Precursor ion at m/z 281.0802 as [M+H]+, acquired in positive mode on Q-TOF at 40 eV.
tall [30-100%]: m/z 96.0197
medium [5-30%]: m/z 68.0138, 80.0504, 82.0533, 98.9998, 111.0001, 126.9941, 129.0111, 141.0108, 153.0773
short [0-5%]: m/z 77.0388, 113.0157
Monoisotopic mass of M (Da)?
280.0727
Precursor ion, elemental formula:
C12H14ClN4O2+
Can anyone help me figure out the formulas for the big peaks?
153.0773 C6H9N4O+; 141.0108 C7H6ClO+; 129.0111 C6H6ClO+; 111.0001 C6H4Cl+; 96.0197 C3H2N3O+
Peak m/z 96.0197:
C3H2N3O+
Anyone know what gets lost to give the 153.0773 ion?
C6H5ClO
Which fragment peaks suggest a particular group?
77.0388 = phenyl
Elemental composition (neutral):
C12H13ClN4O2
What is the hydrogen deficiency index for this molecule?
8
Functional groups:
amide, benzene ring, aryl chloride
SMILES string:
CC(CNC(=O)c1c[nH]nn1)Oc1ccc(Cl)cc1
